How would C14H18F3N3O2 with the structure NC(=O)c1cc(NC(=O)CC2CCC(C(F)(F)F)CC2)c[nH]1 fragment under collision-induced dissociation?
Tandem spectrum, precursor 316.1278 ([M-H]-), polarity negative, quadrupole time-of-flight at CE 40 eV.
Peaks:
81.0464/100.0% [C4H5N2-] 273.1222/98.8% [C13H16F3N2O-] 191.0695/86.2% [C9H10F3O-] 316.1282/30.3% [C14H17F3N3O2-] 124.0521/14.3% [C5H6N3O-] 107.0244/12.4% [C5H3N2O-] 232.0949/9.5% 106.0420/9.1% 298.1153/5.4% [C14H15F3N3O-] 253.1148/3.6% [C13H15F2N2O-] 171.0609/3.0% 299.1030/2.6% [C14H14F3N2O2-]
CCS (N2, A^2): 171.1
